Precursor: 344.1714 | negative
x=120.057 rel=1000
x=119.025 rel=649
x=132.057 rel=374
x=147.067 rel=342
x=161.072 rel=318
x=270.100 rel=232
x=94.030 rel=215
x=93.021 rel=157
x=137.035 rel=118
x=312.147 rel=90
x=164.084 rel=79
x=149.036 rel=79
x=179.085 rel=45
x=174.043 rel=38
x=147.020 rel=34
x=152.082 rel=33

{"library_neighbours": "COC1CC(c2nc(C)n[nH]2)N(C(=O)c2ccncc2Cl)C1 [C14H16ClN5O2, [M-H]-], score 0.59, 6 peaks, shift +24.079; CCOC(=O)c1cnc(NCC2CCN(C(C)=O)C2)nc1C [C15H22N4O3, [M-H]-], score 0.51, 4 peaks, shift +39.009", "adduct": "[M-H]-", "formula": "C17H23N5O3", "rdbe": "9", "smiles": "COC1CC(c2nc(C)n[nH]2)N(C(=O)c2ccnc(OC(C)C)c2)C1", "instrument": "Bruker timsTOF Pro 2", "collision_energy": "40 eV", "ccs": "195.1"}
